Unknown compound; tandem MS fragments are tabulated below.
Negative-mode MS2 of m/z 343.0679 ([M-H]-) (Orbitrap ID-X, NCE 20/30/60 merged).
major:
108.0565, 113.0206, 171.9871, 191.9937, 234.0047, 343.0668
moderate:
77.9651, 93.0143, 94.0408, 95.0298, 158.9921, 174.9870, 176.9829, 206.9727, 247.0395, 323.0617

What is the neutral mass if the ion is [M-H]-? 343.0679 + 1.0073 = 344.0752 Da.
Neutral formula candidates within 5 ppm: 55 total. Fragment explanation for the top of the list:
C13H14F2N4O3S -0.8 ppm, 100%
C15H12N4O6 -1.5 ppm, 81%
C8H15ClF2N8OS +1.6 ppm, 88%
The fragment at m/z 77.9651 argues against C8H15ClF2N8OS, since only C13H14F2N4O3S gives a fit, namely NO2S-.
Top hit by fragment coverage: C13H14F2N4O3S [-0.8 ppm, RDBE 8]
Assigned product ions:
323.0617 C13H12FN4O3S-, loss of hydrogen fluoride (FH)
234.0047 C8H6F2NO3S-, loss of C5H7N3
191.9937 C6H4F2NO2S-, loss of C7H9N3O
176.9829 C6H3F2O2S-, loss of C7H10N4O
171.9871 C6H3FNO2S-, loss of C7H10FN3O
158.9921 C6H4FO2S-, loss of C7H9FN4O
113.0206 C6H3F2-, loss of C7H10N4O3S
108.0565 C5H6N3-, loss of C8H7F2NO3S
94.0408 C4H4N3-, loss of C9H9F2NO3S
Fragment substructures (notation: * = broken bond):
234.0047 *OC(*)CNS(=O)(=O)c1ccc(F)cc1F
191.9937 *NS(=O)(=O)c1ccc(F)cc1F
176.9829 *S(=O)(=O)c1ccc(F)cc1F
113.0206 *c1ccc(F)cc1F
Identified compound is 2,4-difluoro-N-{[(2R,5S)-5-(1H-1,2,4-triazol-5-yl)oxolan-2-yl]methyl}benzene-1-sulfonamide; C13H14F2N4O3S; O=S(=O)(NCC1CCC(c2ncn[nH]2)O1)c1ccc(F)cc1F
